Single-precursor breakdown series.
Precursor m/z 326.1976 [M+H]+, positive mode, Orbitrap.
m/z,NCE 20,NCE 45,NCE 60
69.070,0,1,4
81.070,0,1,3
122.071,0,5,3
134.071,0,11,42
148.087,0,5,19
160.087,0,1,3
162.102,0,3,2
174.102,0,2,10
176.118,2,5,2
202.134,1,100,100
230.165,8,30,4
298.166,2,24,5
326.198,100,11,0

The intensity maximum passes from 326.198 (C18H24N5O+) at low energy to 202.134 (C12H16N3+) at high energy.
1. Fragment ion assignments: 298.166 C16H20N5O+, 230.165 C14H20N3+, 202.134 C12H16N3+, 148.087 C8H10N3+, 134.071 C7H8N3+
2. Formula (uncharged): C18H23N5O
3. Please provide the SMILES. c1cnc(OCC2CCN(c3cc(C4CCC4)ncn3)CC2)cn1
